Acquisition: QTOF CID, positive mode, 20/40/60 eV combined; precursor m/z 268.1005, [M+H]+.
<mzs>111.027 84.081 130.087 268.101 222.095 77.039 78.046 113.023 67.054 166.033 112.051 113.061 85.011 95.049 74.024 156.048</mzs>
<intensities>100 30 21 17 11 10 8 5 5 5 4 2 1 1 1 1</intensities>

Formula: C13H17NO3S
Precursor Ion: C13H18NO3S+
Fragments: 222.095 C12H16NOS+, 130.087 C6H12NO2+, 113.023 C5H5O3+, 111.027 C6H7S+, 84.081 C5H10N+, 78.046 C6H6+, 77.039 C6H5+, 67.054 C5H7+
Rdbe: 6
Groups: carboxylic acid; amide; thiophene
Smiles: C(C1CC1)C(NC(=O)Cc1ccc(C)s1)C(=O)O
Name: 3-cyclopropyl-2-[2-(5-methylthiophen-2-yl)acetamido]propanoic acid
